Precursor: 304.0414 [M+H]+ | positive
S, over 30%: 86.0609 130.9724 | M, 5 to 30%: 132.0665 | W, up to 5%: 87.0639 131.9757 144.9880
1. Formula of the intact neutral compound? C12H14ClNO4S
2. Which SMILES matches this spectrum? O=C(O)C1COCCN1C(=O)CCc1ccc(Cl)s1
3. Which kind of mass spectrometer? Bruker timsTOF Pro 2
4. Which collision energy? 40 eV
5. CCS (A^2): 164.7
